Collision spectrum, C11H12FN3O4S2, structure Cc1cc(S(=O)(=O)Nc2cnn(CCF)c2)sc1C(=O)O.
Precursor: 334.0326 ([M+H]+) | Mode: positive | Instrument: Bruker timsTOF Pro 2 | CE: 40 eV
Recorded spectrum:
**S (above 30% of base peak)** 74.040, 96.056 [C4H6N3+], 102.059, 128.062 [C5H7FN3+]
**M (5-30%)** 69.045 [C3H5N2+], 94.995 [C5H3S+], 129.069, 141.002, 169.009
**W (below 5%)** 82.053 [C4H6N2+], 113.005 [C5H5OS+], 125.007, 156.996, 204.962 [C6H5O4S2+]
Collision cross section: 176.1
